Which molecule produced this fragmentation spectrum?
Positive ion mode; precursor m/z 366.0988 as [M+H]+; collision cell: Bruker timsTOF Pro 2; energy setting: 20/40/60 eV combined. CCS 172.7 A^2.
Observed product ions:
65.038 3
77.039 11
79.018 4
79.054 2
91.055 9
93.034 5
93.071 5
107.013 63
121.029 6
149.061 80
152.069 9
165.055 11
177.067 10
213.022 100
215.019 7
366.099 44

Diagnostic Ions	77.039 = phenyl
Formula	C15H18F3NO4S
Groups	sulfonamide; benzene ring; piperidine; trifluoromethyl
Smiles	FC(F)(F)C1CCCN(S(=O)(=O)c2ccc3c(c2)OCCCO3)C1
